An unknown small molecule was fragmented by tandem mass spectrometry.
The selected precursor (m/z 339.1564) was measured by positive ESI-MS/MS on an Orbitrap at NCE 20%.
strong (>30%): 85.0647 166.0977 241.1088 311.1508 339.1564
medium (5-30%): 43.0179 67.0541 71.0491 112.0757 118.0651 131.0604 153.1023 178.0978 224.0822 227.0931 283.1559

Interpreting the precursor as [M+H]+ gives M = 339.1564 - 1.0073, i.e. 338.1491 Da.
The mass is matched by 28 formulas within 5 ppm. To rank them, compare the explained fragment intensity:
C17H18N6O2 0.0 ppm, 100%
C9H20ClFN10O -0.9 ppm, 89%
C14H19FN6O3 -3.4 ppm, 77%
C13H23FN2O7 +0.6 ppm, 75%
Most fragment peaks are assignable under C17H18N6O2, so it is kept (0.0 ppm, RDBE 12).
Annotated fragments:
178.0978 C9H12N3O+, loss of C8H7N3O
166.0977 C8H12N3O+, loss of C9H7N3O
153.1023 C8H13N2O+, loss of C9H6N4O
85.0647 C5H9O+, loss of C12H10N6O
71.0491 C4H7O+, loss of C13H12N6O
These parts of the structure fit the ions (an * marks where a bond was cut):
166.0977 *Nc1cnn(CC2CCCO2)c1
153.1023 *c1cnn(CC2CCCO2)c1
85.0647 *CC1CCCO1
71.0491 *C1CCCO1
Structure: O=C(Nc1cnn(CC2CCCO2)c1)c1cn(-c2ccccc2)nn1 (C17H18N6O2).
